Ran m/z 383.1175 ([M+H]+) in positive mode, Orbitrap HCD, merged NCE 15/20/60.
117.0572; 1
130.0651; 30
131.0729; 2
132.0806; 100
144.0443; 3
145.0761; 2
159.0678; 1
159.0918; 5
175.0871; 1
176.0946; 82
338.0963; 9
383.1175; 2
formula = C19H18N4O3S
smiles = NC(=O)C1CCN(S(=O)(=O)c2cnn(-c3ccccc3)c2)c2ccccc21
